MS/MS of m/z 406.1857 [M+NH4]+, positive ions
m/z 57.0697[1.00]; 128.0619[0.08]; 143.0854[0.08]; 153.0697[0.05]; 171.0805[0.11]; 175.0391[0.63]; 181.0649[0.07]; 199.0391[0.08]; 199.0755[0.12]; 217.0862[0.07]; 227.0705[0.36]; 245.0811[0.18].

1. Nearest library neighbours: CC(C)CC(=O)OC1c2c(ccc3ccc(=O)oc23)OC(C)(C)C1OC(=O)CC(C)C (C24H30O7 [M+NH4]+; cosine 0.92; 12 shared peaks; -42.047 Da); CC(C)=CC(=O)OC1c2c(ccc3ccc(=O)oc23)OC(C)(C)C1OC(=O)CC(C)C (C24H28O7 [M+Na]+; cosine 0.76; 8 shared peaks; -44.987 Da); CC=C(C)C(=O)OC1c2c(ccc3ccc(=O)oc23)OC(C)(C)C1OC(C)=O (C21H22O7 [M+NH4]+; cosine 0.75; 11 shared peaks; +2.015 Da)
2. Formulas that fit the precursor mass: C17H28F4OS2 (+0.3 ppm), C21H24O7 (-0.8 ppm), C20H27F3S2 (+3.2 ppm), C18H24N6S2 (+3.8 ppm); 60 CHNOPSFCl formulas within 5 ppm
3. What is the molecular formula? C21H24O7
4. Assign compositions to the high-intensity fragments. 245.0811 C14H13O4+; 227.0705 C14H11O3+; 199.0755 C13H11O2+; 199.0391 C12H7O3+; 181.0649 C13H9O+; 175.0391 C10H7O3+; 171.0805 C12H11O+; 57.0697 C4H9+
5. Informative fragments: 57.0697 = butyl cation
6. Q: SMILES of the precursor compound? CCC(C)C(=O)OC1C(OC(C)=O)c2c(ccc3ccc(=O)oc23)OC1(C)C
7. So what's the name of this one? Visnadine
8. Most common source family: Apiaceae
9. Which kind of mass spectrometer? Orbitrap ID-X
10. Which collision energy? 60% (normalized)
